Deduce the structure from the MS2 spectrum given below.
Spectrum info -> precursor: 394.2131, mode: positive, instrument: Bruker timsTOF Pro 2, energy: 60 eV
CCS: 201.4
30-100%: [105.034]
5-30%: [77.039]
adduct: [M+H]+
formula: C23H27N3O3
rdbe: 12
name: 2-[(1-benzoyl-2-methylpyrrolidin-2-yl)formamido]-N-(2-phenylethyl)acetamide
smiles: CC1(C(=O)NCC(=O)NCCc2ccccc2)CCCN1C(=O)c1ccccc1
